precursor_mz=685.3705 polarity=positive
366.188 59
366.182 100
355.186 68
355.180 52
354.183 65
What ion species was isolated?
[2M+Na]+
Assigned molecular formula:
C18H25N3O3
Instrument:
Bruker timsTOF Pro 2
CE:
40 eV
Collision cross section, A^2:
259.9
